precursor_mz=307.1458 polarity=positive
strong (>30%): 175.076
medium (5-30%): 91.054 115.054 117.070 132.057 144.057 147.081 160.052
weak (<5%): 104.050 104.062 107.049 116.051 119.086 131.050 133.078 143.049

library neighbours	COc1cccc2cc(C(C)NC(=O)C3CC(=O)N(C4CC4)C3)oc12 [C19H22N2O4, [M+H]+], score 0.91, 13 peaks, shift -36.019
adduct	[M+H]+
candidate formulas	C16H19FN2O3 (+1.8 ppm), C11H23ClN6S (-2.7 ppm), C9H16F2N8O2 (+6.8 ppm), C13H23FN2O3S (-9.2 ppm); 32 CHNOPSFCl formulas within 10 ppm
formula	C16H19FN2O3
precursor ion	C16H20FN2O3+
smiles	COc1cccc2cc(C(C)NC(=O)C3(F)CCNC3)oc12
instrument	Bruker timsTOF Pro 2
collision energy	40 eV
ccs	171.7
